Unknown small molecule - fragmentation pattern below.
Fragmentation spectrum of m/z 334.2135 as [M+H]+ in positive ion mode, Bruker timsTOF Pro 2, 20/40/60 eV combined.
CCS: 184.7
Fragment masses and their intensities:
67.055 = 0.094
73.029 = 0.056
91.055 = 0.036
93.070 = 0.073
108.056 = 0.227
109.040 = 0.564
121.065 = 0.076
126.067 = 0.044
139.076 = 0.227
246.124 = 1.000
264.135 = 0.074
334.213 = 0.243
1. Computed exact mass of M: 333.2052
2. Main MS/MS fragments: 246.124 C13H16N3O2+, 109.040 C5H5N2O+, 108.056 C5H6N3+
3. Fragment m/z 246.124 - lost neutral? C5H12O
4. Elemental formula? C18H27N3O3
5. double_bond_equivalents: 7
6. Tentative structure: CCC(CC)n1nc(C)cc1C(=O)NC1CC2CCC1(C(=O)O)C2
